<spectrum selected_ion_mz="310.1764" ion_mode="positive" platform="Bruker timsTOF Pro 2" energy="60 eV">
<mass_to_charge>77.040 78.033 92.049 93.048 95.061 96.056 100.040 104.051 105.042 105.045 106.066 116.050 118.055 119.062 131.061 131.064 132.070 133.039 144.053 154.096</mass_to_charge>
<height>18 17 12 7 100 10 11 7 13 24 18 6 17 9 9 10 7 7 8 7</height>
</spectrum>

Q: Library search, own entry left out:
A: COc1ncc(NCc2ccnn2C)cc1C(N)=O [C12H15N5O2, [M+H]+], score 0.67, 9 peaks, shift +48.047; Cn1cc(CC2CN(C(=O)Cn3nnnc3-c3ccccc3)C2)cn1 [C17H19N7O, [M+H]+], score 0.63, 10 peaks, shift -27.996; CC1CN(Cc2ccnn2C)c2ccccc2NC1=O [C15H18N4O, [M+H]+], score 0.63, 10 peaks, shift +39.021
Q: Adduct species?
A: [M+H]+
Q: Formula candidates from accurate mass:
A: C15H23N3O4 (+0.9 ppm), C13H25F2N3OS (+1.6 ppm), C16H19N7 (-3.5 ppm), C13H20FN7O (-7.2 ppm); 20 CHNOPSFCl formulas within 10 ppm
Q: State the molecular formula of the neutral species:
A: C15H23N3O4
Q: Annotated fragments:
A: 119.062 C7H7N2+; 118.055 C7H6N2+; 106.066 C7H8N+; 105.045 C6H5N2+; 100.040 C4H6NO2+; 95.061 C5H7N2+; 92.049 C6H6N+; 78.033 C5H4N+
Q: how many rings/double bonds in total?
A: 6
Q: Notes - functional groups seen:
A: carboxylic acid, lactam, methoxy, pyrazole
Q: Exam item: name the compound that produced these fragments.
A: 1-tert-butyl-2-[1-(2-methoxyethyl)-1H-pyrazol-4-yl]-5-oxopyrrolidine-3-carboxylic acid
Q: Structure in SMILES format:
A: C1C(=O)N(C(C)(C)C)C(c2cnn(CCOC)c2)C1C(=O)O
